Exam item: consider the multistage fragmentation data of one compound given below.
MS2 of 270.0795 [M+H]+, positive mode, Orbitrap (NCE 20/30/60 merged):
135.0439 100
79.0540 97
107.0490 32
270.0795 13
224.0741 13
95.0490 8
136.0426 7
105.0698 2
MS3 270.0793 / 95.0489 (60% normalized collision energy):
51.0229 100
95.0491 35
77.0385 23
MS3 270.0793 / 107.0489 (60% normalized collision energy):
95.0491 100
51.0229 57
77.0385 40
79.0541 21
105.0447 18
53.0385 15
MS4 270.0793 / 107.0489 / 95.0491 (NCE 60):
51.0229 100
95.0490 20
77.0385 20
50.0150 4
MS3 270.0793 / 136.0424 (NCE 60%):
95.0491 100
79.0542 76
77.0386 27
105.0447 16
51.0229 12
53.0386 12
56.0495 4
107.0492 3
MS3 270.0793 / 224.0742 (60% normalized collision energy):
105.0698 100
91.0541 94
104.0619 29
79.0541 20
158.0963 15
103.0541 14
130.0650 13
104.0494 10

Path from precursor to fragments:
C12H16NO4S+, minus C5H9NO3S gives C7H7O+, minus C gives C6H7O+
C12H16NO4S+, minus C8H6O2 gives C4H10NO2S+
C12H16NO4S+, minus CH2O2 gives C11H14NO2S+
From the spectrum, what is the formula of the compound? C12H15NO4S
Q: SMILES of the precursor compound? O=C(O)C(c1ccccc1)N1CCS(=O)(=O)CC1
